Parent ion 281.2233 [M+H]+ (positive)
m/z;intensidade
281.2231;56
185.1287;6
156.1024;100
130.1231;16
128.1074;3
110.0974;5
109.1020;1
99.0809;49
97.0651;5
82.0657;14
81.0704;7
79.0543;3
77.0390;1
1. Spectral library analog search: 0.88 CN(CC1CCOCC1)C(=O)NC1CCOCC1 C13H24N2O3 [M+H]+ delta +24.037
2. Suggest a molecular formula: C16H28N2O2
3. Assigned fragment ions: 156.1024 C8H14NO2+; 130.1231 C7H16NO+; 99.0809 C6H11O+
4. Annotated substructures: urea
5. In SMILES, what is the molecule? CN(CC1CCOCC1)C(=O)NCC(C1CC1)C1CC1
6. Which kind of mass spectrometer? Bruker timsTOF Pro 2
7. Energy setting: 20/40/60 eV combined
8. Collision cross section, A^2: 249.6
